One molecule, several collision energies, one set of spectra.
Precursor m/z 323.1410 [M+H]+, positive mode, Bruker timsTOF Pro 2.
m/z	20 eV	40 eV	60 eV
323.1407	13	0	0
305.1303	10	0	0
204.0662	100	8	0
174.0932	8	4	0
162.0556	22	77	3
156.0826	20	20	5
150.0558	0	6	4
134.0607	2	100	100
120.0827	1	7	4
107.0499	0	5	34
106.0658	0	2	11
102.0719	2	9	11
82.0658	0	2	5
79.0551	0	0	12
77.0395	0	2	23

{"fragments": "156.0826 C8H11FNO+; 134.0607 C5H9FNO2+; 106.0658 C4H9FNO+; 102.0719 C5H9FN+", "formula": "C16H19FN2O4", "smiles": "O=C1COc2ccccc2N1CCC(=O)N1CC(F)CC1CO"}
